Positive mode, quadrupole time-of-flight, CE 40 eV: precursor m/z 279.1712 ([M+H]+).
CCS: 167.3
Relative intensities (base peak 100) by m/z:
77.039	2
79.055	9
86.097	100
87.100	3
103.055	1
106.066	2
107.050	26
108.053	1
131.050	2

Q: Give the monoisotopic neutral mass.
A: 278.1630
Q: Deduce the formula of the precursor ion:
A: C15H23N2O3+
Q: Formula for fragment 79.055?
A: C6H7+
Q: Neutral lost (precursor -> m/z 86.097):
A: C10H11NO3
Q: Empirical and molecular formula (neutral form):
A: C15H22N2O3
Q: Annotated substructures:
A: carboxylic acid; amide; primary amine; benzene ring
Q: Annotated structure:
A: c1ccccc1C(CC(=O)O)NC(=O)C(N)(CC)CC
Q: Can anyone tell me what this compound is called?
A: 3-(2-amino-2-ethylbutanamido)-3-phenylpropanoic acid
